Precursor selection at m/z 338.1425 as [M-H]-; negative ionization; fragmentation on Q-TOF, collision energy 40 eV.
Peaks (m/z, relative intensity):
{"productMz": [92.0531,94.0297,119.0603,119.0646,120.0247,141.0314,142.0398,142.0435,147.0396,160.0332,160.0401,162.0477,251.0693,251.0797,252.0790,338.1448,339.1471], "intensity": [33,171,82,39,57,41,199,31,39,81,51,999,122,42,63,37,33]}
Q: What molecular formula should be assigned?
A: C18H18FN5O
Q: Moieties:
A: benzene ring; pyridine; morpholine; pyrimidine; aryl fluoride
Q: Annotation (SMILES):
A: Fc1cccc2c(NCc3cccnc3N3CCOCC3)ncnc12
